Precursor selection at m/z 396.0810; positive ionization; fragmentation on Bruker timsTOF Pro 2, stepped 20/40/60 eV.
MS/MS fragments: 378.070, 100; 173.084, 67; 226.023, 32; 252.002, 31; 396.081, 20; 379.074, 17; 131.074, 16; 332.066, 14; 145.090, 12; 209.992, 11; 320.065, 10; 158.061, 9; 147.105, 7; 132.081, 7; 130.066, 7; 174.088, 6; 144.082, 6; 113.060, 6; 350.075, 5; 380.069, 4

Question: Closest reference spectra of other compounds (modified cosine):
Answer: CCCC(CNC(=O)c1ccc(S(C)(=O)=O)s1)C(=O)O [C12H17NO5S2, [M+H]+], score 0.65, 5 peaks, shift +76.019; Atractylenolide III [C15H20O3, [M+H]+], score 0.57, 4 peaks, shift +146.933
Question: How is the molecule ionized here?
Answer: [M+H]+
Question: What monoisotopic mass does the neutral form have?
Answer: 395.0732
Question: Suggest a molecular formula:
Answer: C18H22BrNO4
Question: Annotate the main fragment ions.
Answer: 378.070 C18H21BrNO3+, 226.023 C10H13BrN+, 173.084 C11H11NO+
Question: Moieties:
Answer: carboxylic acid; amide; benzene ring; aryl bromide
Question: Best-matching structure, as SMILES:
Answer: CC1(C)CN(C(=O)C2(CC(=O)O)CCOCC2)c2cc(Br)ccc21
